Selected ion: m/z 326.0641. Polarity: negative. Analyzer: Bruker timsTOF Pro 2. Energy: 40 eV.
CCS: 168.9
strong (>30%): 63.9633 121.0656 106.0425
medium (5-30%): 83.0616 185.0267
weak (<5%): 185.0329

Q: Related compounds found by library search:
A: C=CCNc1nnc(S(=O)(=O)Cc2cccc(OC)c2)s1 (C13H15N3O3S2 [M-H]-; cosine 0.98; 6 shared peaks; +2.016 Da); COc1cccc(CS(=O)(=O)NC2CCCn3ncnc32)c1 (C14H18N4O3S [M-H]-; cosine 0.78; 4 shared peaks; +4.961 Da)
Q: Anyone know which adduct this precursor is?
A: [M-H]-
Q: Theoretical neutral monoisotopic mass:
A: 327.0711
Q: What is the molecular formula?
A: C13H17N3O3S2
Q: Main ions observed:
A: 185.0267 C8H9O3S-; 121.0656 C8H9O-; 63.9633 O2S-
Q: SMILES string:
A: CCCNc1nnc(S(=O)(=O)Cc2cccc(OC)c2)s1
Q: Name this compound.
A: 5-[(3-methoxyphenyl)methanesulfonyl]-N-propyl-1,3,4-thiadiazol-2-amine
